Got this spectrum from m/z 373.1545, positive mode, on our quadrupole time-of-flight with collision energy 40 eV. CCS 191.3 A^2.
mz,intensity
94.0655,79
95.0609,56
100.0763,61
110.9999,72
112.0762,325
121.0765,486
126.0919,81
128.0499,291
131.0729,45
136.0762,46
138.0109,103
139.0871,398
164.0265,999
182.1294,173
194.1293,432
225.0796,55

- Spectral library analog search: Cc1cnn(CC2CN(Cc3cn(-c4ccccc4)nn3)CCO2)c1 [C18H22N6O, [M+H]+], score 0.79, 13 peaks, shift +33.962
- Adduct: [M+H]+
- Possible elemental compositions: C18H21ClN6O (+1.8 ppm), C18H26FO5P (-8.0 ppm), C12H20N8O6 (-9.0 ppm); 95 CHNOPSFCl formulas within 10 ppm
- Elemental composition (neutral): C18H21ClN6O
- Which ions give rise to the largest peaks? 194.1293 C10H16N3O+, 139.0871 C7H11N2O+, 121.0765 C7H9N2+
- Is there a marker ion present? 100.0763 = methylene-morpholinium
- Calculate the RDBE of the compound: 11
- What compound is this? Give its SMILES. c1cc(-n2cc(CN3CCOC(Cn4cc(C)cn4)C3)nn2)ccc1Cl
- Known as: 4-{[1-(4-chlorophenyl)-1H-1,2,3-triazol-4-yl]methyl}-2-[(4-methyl-1H-pyrazol-1-yl)methyl]morpholine
